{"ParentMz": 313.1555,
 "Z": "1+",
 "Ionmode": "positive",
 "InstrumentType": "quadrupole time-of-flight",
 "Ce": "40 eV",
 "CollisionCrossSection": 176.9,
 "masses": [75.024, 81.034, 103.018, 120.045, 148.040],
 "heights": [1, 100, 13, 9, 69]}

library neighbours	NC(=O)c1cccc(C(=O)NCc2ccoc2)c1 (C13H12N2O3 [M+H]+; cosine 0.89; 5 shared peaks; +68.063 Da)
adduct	[M+H]+
formula	C18H20N2O3
smiles	c1(C(=O)N(Cc2ccco2)C2CCCC2)ccc(C(N)=O)cc1
